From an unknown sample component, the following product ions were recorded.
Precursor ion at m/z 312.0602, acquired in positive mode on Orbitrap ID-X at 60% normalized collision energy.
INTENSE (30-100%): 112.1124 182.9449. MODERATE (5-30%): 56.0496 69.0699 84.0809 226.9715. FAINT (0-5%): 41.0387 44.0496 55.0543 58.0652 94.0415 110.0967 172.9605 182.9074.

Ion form [M+H]+; neutral M computed as 312.0602 - 1.0073 = 311.0529.
Allowing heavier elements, C14H18BrNO2 fits at +2.7 ppm (RDBE 6).
What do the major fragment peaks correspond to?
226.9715 C9H8BrO2+, loss of piperidine (C5H11N)
182.9449 C7H4BrO+, loss of C7H15NO
112.1124 C7H14N+, loss of C7H5BrO2
69.0699 C5H9+, loss of C9H10BrNO2
56.0496 C3H6N+, loss of C11H13BrO2
Structural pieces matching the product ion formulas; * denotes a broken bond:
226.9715 *CCOC(=O)c1ccc(Br)cc1
182.9449 *C(=O)c1ccc(Br)cc1
112.1124 *CCN1CCCCC1
69.0699 *CCCCC*
Formula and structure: C14H18BrNO2; O=C(OCCN1CCCCC1)c1ccc(Br)cc1
